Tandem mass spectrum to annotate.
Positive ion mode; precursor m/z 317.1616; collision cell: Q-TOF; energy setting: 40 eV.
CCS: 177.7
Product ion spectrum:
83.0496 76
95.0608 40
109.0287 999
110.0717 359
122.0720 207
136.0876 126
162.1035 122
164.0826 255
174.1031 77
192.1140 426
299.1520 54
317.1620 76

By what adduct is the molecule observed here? [M+H]+
Which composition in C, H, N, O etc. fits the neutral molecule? C16H20N4O3
Can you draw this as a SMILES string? Cc1nccc(NC2COCCC2NC(=O)c2ccoc2C)n1
Proper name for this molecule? 2-methyl-N-[(3S,4S)-3-[(2-methylpyrimidin-4-yl)amino]oxan-4-yl]furan-3-carboxamide
